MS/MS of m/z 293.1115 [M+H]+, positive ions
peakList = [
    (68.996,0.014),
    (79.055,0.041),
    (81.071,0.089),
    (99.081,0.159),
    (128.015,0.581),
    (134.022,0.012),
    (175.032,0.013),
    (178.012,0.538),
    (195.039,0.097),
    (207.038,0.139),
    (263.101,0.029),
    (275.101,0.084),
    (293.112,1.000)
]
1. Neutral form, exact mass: 292.1035
2. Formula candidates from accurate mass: C8H17N6O4P (-2.3 ppm), C12H15F3N2O3 (+2.6 ppm), C7H18F2N4O4S (+8.7 ppm); 37 CHNOPSFCl formulas within 10 ppm
3. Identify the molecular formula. C12H15F3N2O3
4. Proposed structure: Cc1noc(C(F)(F)F)c1C(=O)NCC1(C)CCOC1
5. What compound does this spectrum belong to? 3-methyl-N-[(3-methyloxolan-3-yl)methyl]-5-(trifluoromethyl)-1,2-oxazole-4-carboxamide
6. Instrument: Bruker timsTOF Pro 2
7. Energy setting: stepped 20/40/60 eV
8. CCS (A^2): 156.8
